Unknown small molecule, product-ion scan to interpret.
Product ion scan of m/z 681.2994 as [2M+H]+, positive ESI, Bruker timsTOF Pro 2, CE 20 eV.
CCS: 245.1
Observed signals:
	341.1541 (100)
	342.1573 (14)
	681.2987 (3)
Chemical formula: C16H24N2O4S. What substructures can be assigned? sulfone; urea; benzene ring. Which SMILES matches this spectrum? CS(=O)(=O)c1ccc(OCCNC(=O)NC2CCCCC2)cc1.
